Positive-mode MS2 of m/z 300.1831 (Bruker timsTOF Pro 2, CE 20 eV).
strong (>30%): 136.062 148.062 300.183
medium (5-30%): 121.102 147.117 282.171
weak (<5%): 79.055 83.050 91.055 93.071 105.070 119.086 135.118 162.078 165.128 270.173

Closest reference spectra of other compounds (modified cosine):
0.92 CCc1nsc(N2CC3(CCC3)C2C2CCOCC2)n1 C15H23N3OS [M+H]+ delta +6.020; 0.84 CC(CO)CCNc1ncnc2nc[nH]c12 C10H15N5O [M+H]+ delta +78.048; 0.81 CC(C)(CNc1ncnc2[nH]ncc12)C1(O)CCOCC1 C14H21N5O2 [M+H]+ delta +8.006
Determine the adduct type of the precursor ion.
[M+H]+
What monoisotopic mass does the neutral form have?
299.1746
Possible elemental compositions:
C13H22FN5O2 (+0.2 ppm), C15H26ClN3O (-2.1 ppm), C10H23F2N5O3 (-3.6 ppm), C16H21N5O (+4.1 ppm); 15 CHNOPSFCl formulas within 10 ppm
State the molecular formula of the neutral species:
C16H21N5O
Precursor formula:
C16H22N5O+
Proposed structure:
c1cn2cnnc2c(N2CC3(CCC3)C2C2CCOCC2)n1
